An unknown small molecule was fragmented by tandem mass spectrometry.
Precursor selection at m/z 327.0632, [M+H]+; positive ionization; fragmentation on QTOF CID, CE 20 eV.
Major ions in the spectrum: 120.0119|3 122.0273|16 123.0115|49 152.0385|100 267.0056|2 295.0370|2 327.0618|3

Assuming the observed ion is [M+H]+, M is 327.0632 - 1.0073 = 326.0559 Da.
10 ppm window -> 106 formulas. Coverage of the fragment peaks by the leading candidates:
C14H7FN6O3 -1.4 ppm, 100%
C9H7F5N6O2 +2.6 ppm, 100%
C11H13F3N2O4S +3.4 ppm, 100%
Both C11H13F3N2O4S and C14H7FN6O3 account for the product ions equally. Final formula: C11H13F3N2O4S (+3.4 ppm, RDBE 5).
Annotated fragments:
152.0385 C4H10NO3S+, loss of C7H4F3NO
123.0115 C3H7O3S+, loss of C8H7F3N2O
122.0273 C3H8NO2S+, loss of C8H6F3NO2
Substructures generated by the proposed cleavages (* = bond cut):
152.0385 *CNS(=O)(=O)CCOC
123.0115 *S(=O)(=O)CCOC
122.0273 *CCS(=O)(=O)NC*
Hence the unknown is COCCS(=O)(=O)NCC(=O)Nc1ccc(F)c(F)c1F, corresponding to C11H13F3N2O4S.
